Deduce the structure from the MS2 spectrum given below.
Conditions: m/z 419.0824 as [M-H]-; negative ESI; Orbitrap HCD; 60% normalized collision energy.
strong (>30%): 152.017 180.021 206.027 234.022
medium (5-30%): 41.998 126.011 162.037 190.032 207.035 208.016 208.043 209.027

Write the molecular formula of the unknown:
C20H21ClN2O4S
Suggested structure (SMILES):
CCOC(=O)c1c(NC(=O)C2CC(=O)N(c3ccc(Cl)cc3)C2)sc(C)c1C
